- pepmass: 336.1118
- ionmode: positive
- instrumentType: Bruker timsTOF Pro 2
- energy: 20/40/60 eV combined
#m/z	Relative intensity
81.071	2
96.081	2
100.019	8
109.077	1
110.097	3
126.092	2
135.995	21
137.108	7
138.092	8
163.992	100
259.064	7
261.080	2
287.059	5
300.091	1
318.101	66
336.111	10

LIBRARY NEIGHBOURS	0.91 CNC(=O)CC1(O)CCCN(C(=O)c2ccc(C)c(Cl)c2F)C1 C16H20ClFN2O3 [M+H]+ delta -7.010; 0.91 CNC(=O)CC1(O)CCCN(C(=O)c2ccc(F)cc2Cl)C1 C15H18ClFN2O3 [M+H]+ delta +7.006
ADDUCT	[M+H]+
FORMULA	C16H18ClN3O3
FRAGMENTS	318.101 C16H17ClN3O2+; 163.992 C8H3ClNO+; 135.995 C7H3ClN+
NAME	2-[1-(2-chloro-5-cyanobenzoyl)-3-hydroxypiperidin-3-yl]-N-methylacetamide
SMILES	CNC(=O)CC1(O)CCCN(C(=O)c2cc(C#N)ccc2Cl)C1
